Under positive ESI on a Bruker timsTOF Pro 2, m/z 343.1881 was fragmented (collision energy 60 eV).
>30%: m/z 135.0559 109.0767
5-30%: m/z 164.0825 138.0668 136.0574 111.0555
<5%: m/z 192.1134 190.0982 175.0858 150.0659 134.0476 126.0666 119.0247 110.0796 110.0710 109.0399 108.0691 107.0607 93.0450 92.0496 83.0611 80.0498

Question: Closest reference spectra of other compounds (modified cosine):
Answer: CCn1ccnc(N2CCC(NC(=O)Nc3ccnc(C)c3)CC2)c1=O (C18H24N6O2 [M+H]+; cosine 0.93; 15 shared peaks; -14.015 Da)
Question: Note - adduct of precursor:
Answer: [M+H]+
Question: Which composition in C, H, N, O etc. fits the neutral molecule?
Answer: C17H22N6O2
Question: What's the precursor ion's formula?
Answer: C17H23N6O2+
Question: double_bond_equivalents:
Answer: 10
Question: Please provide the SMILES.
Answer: Cc1cc(NC(=O)NC2CCN(c3nccn(C)c3=O)CC2)ccn1
